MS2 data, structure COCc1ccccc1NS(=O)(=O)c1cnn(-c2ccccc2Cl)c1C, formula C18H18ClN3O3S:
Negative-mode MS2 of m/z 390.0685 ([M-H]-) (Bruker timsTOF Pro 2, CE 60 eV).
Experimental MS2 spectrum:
92.050 6 C6H6N-
114.034 8
116.050 9 C8H6N-
126.012 8
149.003 24
150.012 95
155.061 7 C10H7N2-
175.007 20 C9H4ClN2-
189.022 15 C10H6ClN2-
191.038 100 C10H8ClN2-
217.077 17
251.038 8
